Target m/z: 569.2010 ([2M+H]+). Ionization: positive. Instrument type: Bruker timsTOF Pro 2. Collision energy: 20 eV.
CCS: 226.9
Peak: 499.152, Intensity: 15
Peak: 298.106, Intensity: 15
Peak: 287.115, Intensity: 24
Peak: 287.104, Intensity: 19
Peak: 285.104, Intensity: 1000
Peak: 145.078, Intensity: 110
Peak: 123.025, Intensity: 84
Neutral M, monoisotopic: 284.0961
Molecular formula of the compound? C16H13FN2O2
Please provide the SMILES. O=C1NCCN(C(=O)c2ccc(F)cc2)c2ccccc21
